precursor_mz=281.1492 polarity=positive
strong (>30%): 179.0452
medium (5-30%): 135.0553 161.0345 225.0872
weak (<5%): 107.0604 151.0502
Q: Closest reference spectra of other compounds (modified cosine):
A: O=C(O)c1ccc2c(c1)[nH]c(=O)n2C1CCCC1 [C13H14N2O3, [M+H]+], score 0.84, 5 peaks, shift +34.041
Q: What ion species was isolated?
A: [M+H]+
Q: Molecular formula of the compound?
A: C14H20N2O4
Q: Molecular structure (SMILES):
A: CC(C)(C)OC(=O)NC(C(=O)OCC)c1ccncc1
Q: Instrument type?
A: Orbitrap ID-X
Q: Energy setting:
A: NCE 20%
